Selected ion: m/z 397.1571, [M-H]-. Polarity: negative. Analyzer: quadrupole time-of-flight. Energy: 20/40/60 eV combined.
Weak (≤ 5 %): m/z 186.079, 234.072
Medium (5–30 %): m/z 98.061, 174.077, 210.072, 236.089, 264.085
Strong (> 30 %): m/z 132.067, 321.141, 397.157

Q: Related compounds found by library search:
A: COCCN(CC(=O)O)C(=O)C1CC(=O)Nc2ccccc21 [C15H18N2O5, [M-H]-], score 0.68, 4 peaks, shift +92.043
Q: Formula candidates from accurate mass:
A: C14H25ClF2N6O3 (-0.2 ppm), C22H23FN2O4 (+0.5 ppm), C21H28ClFO4 (-4.1 ppm), C13H27ClN6O6 (-9.3 ppm); 120 CHNOPSFCl formulas within 10 ppm
Q: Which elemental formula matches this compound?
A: C22H23FN2O4
Q: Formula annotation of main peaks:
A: 321.141 C20H18FN2O-, 236.089 C16H11FN-, 132.067 C5H10NO3-
Q: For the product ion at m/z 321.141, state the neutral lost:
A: C2H4O3
Q: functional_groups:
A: carboxylic acid, amide, methoxy, benzene ring, indole, aryl fluoride
Q: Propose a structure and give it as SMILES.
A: COCC(C)(NC(=O)CCc1c(-c2ccc(F)cc2)[nH]c2ccccc12)C(=O)O
